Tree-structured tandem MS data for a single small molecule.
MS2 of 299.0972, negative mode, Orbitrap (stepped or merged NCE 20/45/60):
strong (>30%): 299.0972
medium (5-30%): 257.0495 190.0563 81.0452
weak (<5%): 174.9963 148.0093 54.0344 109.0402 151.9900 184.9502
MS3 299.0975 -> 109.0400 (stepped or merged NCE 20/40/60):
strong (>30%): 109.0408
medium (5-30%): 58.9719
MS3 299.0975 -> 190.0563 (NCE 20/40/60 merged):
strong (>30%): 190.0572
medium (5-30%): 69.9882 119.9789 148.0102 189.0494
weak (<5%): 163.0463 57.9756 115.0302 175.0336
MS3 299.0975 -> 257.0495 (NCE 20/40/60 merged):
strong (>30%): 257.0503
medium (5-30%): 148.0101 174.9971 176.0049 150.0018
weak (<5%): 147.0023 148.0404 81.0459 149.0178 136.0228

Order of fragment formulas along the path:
C15H15N4OS- -(C10H10N2S)-> C5H5N2O-
C15H15N4OS- -(C5H5N2O)-> C10H10N2S-
C15H15N4OS- -(C3H6)-> C12H9N4OS-
Q: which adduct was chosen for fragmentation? [M-H]-. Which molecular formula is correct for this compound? C15H16N4OS. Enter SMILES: CC1CCc2c(sc(NC(=O)c3ccn(C)n3)c2C#N)C1.
